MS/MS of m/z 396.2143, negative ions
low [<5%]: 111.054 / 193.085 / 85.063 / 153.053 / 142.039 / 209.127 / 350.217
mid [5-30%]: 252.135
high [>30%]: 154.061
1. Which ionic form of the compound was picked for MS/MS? [M+HCOO]-
2. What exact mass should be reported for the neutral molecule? 351.2158
3. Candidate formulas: C18H29N3O4 (+0.8 ppm), C16H31F2N3OS (+1.4 ppm), C18H29F4NO (-6.9 ppm); 26 CHNOPSFCl formulas within 10 ppm
4. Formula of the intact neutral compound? C18H29N3O4
5. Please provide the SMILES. Cc1nn(C)c(OCC2CCCCO2)c1C(=O)NCCC1(O)CCC1
6. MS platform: Bruker timsTOF Pro 2
7. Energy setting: 40 eV
8. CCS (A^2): 196.6
